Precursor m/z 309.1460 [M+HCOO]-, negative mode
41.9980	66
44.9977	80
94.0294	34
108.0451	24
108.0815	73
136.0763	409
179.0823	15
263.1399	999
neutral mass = 264.1474
formula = C14H20N2O3
fragments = 263.1399 C14H19N2O3-; 136.0763 C8H10NO-; 108.0815 C7H10N-; 94.0294 C5H4NO-; 41.9980 CNO-
smiles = CC(C)c1cc(C(=O)NC2(C)CCOC2)cc(=O)[nH]1
instrument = Orbitrap ID-X
collision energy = NCE 15/20/60 merged
